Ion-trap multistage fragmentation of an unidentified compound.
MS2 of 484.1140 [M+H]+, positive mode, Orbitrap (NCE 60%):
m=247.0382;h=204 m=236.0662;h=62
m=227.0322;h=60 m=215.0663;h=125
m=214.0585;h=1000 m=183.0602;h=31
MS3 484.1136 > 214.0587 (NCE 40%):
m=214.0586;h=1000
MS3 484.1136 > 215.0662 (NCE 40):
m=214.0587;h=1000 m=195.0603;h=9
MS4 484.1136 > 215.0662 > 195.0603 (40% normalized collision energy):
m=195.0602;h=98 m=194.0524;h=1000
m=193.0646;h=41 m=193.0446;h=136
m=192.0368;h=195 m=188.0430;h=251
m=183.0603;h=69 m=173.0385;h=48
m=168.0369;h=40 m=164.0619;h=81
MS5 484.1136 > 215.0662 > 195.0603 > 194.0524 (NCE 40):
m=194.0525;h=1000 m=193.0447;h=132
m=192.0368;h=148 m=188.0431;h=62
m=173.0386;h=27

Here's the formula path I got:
C24H20F2N3O4S+ -(C10H12N3O4S)-> C14H8F2+
{"formula": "C24H19F2N3O4S", "smiles": "c1cc2c(c(F)c1F)CSc1ccccc1C2N1C2COCCN2C(=O)c2c(O)c(=O)ccn21", "name": "Baloxavir"}
